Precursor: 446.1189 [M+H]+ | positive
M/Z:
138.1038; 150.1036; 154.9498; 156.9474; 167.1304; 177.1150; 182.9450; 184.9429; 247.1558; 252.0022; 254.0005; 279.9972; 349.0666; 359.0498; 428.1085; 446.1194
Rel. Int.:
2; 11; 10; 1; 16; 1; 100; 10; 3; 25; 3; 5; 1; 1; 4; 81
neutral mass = 445.1113
formula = C20H24BrN5O2
fragments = 252.0022 C11H11BrNO+; 182.9450 C7H4BrO+; 167.1304 C8H15N4+; 154.9498 C6H4Br+; 150.1036 C8H12N3+
smiles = O=C(NCc1nnc2n1CCCCC2)C1CCCN1C(=O)c1ccc(Br)cc1
instrument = Bruker timsTOF Pro 2
collision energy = 20/40/60 eV combined
ccs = 201.7
